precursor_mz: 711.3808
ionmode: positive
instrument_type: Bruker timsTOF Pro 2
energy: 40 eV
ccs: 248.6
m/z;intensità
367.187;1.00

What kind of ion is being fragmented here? [2M+Na]+. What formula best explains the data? C17H24N6O2. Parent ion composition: C34H48N12NaO4+.
